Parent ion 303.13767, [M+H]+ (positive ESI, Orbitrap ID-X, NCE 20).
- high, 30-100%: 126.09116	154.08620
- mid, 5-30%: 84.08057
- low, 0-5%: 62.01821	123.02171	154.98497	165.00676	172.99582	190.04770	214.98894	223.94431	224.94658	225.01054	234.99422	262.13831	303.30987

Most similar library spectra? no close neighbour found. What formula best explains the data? C13H22N2O4S. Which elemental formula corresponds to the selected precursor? C13H23N2O4S+. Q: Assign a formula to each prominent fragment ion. 154.08620 C8H12NO2+; 126.09116 C7H12NO+; 84.08057 C5H10N+. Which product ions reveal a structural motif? 84.08057 = tetrahydropyridinium (piperidine type). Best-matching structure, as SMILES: CC(=O)N1CCCCC1C(=O)NCC1(S(C)(=O)=O)CC1.
